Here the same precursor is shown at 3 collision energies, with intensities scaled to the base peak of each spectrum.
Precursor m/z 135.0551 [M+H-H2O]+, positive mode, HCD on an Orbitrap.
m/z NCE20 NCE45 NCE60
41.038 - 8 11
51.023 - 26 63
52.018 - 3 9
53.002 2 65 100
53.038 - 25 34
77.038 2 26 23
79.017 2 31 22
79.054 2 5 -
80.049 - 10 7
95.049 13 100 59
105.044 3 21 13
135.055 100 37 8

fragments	105.044 C6H5N2+; 41.038 C3H5+
formula	C7H8N2O2
smiles	n1c(C(=O)O)cc2n1CCC2
